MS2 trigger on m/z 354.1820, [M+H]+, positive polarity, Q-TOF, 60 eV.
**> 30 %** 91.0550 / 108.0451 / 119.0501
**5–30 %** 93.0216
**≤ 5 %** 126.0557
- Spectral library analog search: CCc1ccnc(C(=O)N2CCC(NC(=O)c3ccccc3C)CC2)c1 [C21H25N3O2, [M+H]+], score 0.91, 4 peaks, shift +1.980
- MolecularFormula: C20H23N3O3
- Parent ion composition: C20H24N3O3+
- RDBE: 11
- Predicted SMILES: COc1ccnc(C(=O)N2CCC(NC(=O)c3ccc(C)cc3)CC2)c1
- Name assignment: N-[1-(4-methoxypyridine-2-carbonyl)piperidin-4-yl]-4-methylbenzamide
